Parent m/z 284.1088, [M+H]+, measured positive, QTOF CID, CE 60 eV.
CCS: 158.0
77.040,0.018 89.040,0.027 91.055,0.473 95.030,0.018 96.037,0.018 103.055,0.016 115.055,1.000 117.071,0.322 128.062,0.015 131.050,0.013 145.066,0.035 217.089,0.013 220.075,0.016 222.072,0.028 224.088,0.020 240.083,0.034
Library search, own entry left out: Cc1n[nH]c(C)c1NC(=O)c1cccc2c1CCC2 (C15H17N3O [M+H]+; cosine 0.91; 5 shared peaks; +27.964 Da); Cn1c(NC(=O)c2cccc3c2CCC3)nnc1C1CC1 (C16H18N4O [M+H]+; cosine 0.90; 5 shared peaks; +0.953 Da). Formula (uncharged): C17H14FNO2. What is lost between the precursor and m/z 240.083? C2H4O. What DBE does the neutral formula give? 11. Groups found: imide, benzene ring, aryl fluoride. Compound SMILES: CC1(C)C(=O)N(c2ccccc2F)C(=O)c2ccccc21.
